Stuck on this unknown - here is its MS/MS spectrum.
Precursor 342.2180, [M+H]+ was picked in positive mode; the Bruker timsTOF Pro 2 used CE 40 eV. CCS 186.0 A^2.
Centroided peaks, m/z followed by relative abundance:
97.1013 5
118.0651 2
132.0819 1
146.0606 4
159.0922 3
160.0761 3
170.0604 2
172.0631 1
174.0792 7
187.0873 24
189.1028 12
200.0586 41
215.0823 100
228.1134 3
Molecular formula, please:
C20H27N3O2
Putative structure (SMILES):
COc1ccccc1-c1nn(C)cc1C(=O)N(C)C1CCC(C)(C)C1
